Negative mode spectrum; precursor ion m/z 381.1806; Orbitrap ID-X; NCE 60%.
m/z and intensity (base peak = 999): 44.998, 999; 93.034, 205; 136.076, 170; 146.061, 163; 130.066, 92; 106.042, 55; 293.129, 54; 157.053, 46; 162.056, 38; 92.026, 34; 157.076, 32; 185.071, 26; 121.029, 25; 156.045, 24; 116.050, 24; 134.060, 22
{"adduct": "[M+HCOO]-", "neutral_mass": "336.1838", "precursor_ion": "C22H25N2O4-", "fragments": "146.061 C9H8NO-, 136.076 C8H10NO-, 130.066 C9H8N-, 106.042 C7H6O-, 93.034 C6H5O-", "formula": "C21H24N2O2", "rdbe": "11", "groups": "amide; benzene ring; indole", "smiles": "CC(C)Oc1cccc(CN(C)C(=O)Cc2c[nH]c3ccccc23)c1"}
